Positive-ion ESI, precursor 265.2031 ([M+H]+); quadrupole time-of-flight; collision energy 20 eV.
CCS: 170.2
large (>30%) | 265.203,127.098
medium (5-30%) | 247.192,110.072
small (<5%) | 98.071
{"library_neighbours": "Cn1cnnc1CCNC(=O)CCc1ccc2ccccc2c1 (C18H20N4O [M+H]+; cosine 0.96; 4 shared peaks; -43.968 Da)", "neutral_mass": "264.1950", "candidate_formulas": "C11H25FN4O2 (-1.3 ppm), C14H24N4O (+3.1 ppm), C13H29ClN2O (-3.9 ppm); 7 CHNOPSFCl formulas within 10 ppm", "formula": "C14H24N4O", "neutral_losses": "H2O (water) to 247.192", "smiles": "Cn1cnnc1CCNC(=O)CCC1CCCCC1"}
